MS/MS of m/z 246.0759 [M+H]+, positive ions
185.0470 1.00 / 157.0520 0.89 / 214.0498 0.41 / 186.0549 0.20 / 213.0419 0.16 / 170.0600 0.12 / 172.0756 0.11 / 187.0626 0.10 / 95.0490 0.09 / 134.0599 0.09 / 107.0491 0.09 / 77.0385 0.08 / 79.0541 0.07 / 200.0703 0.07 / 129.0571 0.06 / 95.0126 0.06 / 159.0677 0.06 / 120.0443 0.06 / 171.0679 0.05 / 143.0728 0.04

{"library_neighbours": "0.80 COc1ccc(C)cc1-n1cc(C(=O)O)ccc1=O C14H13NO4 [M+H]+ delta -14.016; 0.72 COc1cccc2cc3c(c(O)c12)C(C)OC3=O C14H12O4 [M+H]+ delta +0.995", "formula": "C13H11NO4", "smiles": "c1ccc(-n2cc(C(=O)O)ccc2=O)c(OC)c1", "instrument": "Orbitrap ID-X", "collision_energy": "NCE 60%"}
